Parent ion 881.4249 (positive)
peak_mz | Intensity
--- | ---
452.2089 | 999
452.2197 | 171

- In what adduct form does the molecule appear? [2M+Na]+
- So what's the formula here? C22H31N5O2S
- PRECURSOR_FORMULA: C44H62N10NaO4S2+
- Instrument: Bruker timsTOF Pro 2
- Which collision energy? 40 eV
- Collision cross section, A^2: 289.4
